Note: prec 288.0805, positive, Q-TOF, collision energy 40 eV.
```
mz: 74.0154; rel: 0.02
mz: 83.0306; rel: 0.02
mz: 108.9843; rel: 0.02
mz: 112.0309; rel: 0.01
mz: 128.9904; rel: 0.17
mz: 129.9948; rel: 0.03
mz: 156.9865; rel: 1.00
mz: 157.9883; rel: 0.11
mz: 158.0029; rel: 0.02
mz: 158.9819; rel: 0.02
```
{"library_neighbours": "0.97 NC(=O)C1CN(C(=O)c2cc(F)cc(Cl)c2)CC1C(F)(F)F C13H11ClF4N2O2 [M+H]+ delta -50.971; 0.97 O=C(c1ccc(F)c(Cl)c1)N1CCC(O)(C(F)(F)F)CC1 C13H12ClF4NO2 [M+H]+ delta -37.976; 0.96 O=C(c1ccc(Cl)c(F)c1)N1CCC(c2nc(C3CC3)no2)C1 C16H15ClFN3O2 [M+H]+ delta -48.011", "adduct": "[M+H]+", "candidate_formulas": "C13H15ClFNO3 (+2.7 ppm), C13H18ClNO2S (-5.1 ppm), C8H16Cl2FN5O (+5.7 ppm), C9H13F4N3OS (+5.8 ppm); 42 CHNOPSFCl formulas within 10 ppm", "formula": "C13H15ClFNO3", "groups": "ester; amide; methoxy; benzene ring; aryl fluoride; aryl chloride", "name": "methyl 3-[(2-chloro-3-fluorophenyl)formamido]-2,2-dimethylpropanoate", "smiles": "COC(=O)C(C)(C)CNC(=O)c1cccc(F)c1Cl"}
